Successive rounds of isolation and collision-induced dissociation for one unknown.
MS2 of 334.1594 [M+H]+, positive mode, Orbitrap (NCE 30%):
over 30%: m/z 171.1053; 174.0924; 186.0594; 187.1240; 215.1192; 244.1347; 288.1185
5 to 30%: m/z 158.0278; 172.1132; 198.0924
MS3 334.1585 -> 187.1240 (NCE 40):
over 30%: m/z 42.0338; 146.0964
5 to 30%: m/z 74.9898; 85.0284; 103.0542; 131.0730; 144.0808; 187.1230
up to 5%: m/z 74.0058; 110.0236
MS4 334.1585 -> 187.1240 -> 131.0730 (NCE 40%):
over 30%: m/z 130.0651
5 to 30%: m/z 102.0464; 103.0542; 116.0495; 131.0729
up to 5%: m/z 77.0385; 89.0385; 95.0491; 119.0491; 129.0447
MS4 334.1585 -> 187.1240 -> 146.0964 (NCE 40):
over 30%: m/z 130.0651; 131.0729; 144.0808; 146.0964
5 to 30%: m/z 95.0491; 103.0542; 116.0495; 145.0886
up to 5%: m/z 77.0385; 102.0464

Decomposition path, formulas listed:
C17H24N3O2S+ -(C5H9NO2S)-> C12H15N2+ -(C3H6N)-> C9H9N+
C17H24N3O2S+ -(C5H9NO2S)-> C12H15N2+ -(C2H3N)-> C10H12N+
{"formula": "C17H23N3O2S", "smiles": "CCOC(=O)C1=C(C)NC(SC)=NC1c1ccc(N(C)C)cc1", "name": "ethyl 4-[4-(dimethylamino)phenyl]-6-methyl-2-(methylsulfanyl)-1,4-dihydropyrimidine-5-carboxylate"}
